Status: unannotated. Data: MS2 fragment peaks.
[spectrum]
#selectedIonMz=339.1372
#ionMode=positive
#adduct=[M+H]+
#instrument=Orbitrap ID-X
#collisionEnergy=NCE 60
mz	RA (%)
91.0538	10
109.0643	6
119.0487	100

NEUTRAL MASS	338.1300
FORMULA	C16H22N2O4S
GROUPS	carboxylic acid, amide, thioether, benzene ring
SMILES	CSCCC(NC(=O)CCNC(=O)c1ccc(C)cc1)C(=O)O
